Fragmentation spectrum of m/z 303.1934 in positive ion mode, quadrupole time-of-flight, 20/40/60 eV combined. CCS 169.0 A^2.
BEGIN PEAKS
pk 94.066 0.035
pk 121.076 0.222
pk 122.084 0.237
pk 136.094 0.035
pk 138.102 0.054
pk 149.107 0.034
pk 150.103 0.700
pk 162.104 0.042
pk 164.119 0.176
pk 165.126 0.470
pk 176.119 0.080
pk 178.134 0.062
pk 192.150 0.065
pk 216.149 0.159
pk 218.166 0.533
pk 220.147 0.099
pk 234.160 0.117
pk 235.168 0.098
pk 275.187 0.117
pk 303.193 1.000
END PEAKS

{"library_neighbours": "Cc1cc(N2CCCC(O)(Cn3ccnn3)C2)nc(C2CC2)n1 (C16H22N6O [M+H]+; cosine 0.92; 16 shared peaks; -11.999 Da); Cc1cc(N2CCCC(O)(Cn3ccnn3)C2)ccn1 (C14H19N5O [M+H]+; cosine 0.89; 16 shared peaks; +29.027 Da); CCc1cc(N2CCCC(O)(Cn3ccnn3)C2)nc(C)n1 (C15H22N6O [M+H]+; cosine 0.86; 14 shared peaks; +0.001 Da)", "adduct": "[M+H]+", "formula": "C15H22N6O", "fragments": "235.168 C11H19N6+; 234.160 C13H20N3O+; 218.166 C13H20N3+; 216.149 C13H18N3+; 164.119 C9H14N3+; 150.103 C8H12N3+; 122.084 C7H10N2+; 121.076 C7H9N2+", "rdbe": "8", "smiles": "CCc1nc(C)cc(N2CCCC(O)(Cn3ccnn3)C2)n1"}
